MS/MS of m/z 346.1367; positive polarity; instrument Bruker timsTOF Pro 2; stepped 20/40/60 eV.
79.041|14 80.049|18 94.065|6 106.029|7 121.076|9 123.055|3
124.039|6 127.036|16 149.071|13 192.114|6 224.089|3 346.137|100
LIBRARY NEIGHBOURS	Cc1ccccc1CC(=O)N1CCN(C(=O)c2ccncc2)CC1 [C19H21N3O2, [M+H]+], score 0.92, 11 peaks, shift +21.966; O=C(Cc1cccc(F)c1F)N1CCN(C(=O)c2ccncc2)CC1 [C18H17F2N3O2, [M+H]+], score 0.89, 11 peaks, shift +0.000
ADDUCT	[M+H]+
CANDIDATE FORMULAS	C13H23N5O2S2 (+0.3 ppm), C18H17F2N3O2 (+1.6 ppm), C21H19N3S (-1.6 ppm), C13H26ClFNO4P (+6.4 ppm), C13H23F3NO4P (-6.5 ppm); 66 CHNOPSFCl formulas within 10 ppm
FORMULA	C18H17F2N3O2
GROUPS	amide; benzene ring; pyridine; piperazine; aryl fluoride
SMILES	O=C(Cc1ccc(F)cc1F)N1CCN(C(=O)c2ccncc2)CC1
